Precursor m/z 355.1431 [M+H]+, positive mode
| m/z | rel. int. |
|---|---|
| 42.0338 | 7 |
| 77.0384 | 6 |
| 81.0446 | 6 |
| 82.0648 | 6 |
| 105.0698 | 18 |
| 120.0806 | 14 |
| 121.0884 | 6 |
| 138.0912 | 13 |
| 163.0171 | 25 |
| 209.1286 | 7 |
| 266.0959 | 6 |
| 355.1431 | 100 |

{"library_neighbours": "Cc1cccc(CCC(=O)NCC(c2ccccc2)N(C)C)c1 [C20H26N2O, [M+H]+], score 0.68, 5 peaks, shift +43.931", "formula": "C15H22N4O4S", "precursor_ion": "C15H23N4O4S+", "fragments": "266.0959 C12H16N3O2S+; 209.1286 C11H17N2O2+; 138.0912 C8H12NO+; 121.0884 C8H11N+; 120.0806 C8H10N+; 105.0698 C8H9+; 81.0446 C4H5N2+; 42.0338 C2H4N+", "groups": "lactam, sulfonamide, piperidine, morpholine, pyrrolidine, imidazole", "smiles": "C12(CC3CCC(C1)N3S(=O)(=O)c1cn(C)cn1)CN(C)C(=O)CO2", "name": "4'-methyl-8-[(1-methyl-1H-imidazol-4-yl)sulfonyl]-8-azaspiro[bicyclo[3.2.1]octane-3,2'-morpholin]-5'-one", "instrument": "Orbitrap ID-X, MSn scans merged into one pseudo-MS2", "collision_energy": "NCE 20/40/45/60 merged"}
